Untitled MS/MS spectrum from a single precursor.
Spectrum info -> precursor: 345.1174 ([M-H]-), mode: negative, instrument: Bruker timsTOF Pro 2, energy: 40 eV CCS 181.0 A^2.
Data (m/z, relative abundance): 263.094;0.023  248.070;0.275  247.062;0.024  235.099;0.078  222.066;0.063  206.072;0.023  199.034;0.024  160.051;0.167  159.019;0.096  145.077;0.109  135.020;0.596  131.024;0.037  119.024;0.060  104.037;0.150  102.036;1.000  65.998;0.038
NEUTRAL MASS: 346.1241
PRECURSOR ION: C17H15F2N4O2-
FRAGMENTS: 160.051 C8H6N3O-, 135.020 C6H3N2O2-, 104.037 C6H4N2-
FORMULA: C17H16F2N4O2
RDBE: 11
GROUPS: nitrile, urea, benzene ring, pyridine
SMILES: CN(Cc1cccc(C#N)c1)C(=O)Nc1cccnc1OCC(F)F
